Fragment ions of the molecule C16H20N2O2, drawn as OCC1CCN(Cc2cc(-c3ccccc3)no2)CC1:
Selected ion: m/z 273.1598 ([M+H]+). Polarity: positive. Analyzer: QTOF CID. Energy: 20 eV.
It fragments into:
m/z, I(rel)
128.108, 100
154.087, 7
158.061, 16
273.160, 93
Ion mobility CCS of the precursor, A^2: 169.9
